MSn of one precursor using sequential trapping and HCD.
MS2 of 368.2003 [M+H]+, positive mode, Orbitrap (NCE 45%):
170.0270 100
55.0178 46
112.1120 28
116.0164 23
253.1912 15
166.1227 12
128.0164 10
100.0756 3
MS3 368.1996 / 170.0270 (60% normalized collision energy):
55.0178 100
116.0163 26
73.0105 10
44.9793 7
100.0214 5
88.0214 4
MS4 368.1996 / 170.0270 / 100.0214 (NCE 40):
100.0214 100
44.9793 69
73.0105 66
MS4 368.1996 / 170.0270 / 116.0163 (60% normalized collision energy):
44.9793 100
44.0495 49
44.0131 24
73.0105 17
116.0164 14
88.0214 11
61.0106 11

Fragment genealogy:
C18H30N3O3S+, minus C11H22N2O gives C7H8NO2S+, minus C3H2O2 gives C4H6NS+
C18H30N3O3S+, minus C11H22N2O gives C7H8NO2S+, minus C3H2O gives C4H6NOS+
Q: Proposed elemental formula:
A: C18H29N3O3S
Q: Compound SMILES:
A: Cc1csc(=O)n1CCC(=O)N1CCC(CCN2CCOCC2)CC1
